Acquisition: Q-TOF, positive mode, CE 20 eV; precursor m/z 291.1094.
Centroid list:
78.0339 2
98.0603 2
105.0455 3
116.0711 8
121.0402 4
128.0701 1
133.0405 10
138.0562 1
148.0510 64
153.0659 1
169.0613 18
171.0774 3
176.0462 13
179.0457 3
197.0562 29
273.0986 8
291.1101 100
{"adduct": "[M+H]+", "formula": "C13H14N4O4", "smiles": "C1C(C(=O)O)CCN1C(=O)Cn1nc2ccccn2c1=O"}
